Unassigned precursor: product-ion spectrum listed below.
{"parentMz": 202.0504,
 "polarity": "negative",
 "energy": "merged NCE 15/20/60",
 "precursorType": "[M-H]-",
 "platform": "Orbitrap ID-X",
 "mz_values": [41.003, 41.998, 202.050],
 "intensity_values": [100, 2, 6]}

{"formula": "C11H9NO3", "groups": "carboxylic acid, benzene ring", "smiles": "c1c(-c2cccc(C)c2)noc1C(=O)O"}
